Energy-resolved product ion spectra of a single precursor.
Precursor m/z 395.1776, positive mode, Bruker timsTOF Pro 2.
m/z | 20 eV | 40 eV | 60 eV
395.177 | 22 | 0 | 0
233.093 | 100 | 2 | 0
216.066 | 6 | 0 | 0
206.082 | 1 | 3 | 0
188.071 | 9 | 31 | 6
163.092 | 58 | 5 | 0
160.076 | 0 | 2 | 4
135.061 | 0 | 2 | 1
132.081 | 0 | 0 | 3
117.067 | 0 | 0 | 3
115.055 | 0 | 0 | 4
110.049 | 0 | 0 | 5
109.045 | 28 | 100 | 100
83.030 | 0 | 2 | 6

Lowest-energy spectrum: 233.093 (C12H13N2O3+) on top. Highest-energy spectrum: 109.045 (C7H6F+) on top.
Note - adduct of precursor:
[M+H]+
Provide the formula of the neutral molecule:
C23H23FN2O3
Connectivity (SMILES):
COc1cccc2c(=O)c(C)c(C(=O)NC(c3ccc(F)cc3)C3CCC3)[nH]c12
